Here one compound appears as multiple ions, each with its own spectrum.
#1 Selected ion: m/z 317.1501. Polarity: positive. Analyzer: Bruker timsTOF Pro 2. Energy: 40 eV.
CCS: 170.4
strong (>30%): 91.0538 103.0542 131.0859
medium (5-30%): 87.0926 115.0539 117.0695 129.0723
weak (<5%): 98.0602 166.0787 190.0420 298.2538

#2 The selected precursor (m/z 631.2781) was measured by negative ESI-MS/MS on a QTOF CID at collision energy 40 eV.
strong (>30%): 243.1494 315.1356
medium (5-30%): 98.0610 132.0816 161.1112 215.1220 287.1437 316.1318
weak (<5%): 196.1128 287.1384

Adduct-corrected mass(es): 316.1428 from 317.1501 as [M+H]+, 316.1427 from 631.2781 as [2M-H]-.
Top-ranked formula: C17H20N2O4. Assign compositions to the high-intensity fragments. from the [M+H]+ precursor, 131.0859 C10H11+; 115.0539 C9H7+; 103.0542 C8H7+; 91.0538 C7H7+; 87.0926 C4H11N2+. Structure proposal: O=C(O)C(=O)N1CCN(C(=O)C2(c3ccccc3)CCC2)CC1.
